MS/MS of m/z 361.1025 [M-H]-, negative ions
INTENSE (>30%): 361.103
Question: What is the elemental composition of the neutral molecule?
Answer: C18H19FN2O3S
Question: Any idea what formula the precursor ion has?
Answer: C18H18FN2O3S-
Question: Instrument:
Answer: Orbitrap ID-X
Question: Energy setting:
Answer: 20% (normalized)
